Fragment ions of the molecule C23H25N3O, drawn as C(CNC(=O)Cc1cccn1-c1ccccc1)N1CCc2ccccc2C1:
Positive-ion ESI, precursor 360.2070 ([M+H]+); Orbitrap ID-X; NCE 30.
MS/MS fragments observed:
134.096;3(C9H12N+) 156.080;38(C11H10N+) 160.112;4(C11H14N+) 177.138;4(C11H17N2+) 184.075;41(C12H10NO+) 227.118;100(C14H15N2O+) 360.206;21(C23H26N3O+)
